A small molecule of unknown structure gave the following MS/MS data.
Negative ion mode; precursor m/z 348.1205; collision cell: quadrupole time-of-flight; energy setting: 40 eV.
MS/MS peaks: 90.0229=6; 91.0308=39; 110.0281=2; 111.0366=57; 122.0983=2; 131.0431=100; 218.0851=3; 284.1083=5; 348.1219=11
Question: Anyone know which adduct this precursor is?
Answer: [M-H]-
Question: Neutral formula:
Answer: C14H21F2N3O3S
Question: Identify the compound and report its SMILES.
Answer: O=S(=O)(NC1CCOC2(CCCC2)C1)c1cnn(CC(F)F)c1
